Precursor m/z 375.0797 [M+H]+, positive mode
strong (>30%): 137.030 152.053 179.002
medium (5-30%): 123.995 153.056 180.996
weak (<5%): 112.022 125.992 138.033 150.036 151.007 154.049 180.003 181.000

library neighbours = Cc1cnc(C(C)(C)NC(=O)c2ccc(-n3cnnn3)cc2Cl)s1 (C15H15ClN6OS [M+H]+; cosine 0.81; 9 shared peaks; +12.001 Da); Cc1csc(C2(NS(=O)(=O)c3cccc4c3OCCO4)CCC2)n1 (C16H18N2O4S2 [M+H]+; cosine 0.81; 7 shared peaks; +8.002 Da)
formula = C16H15ClN6OS
fragments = 152.053 C8H10NS+, 137.030 C7H7NS+, 123.995 C6H3ClN+, 112.022 C5H6NS+
smiles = Cc1csc(C2(NC(=O)c3ccc(-n4cnnn4)cc3Cl)CCC2)n1
instrument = Bruker timsTOF Pro 2
collision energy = 20/40/60 eV combined
ccs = 189.8
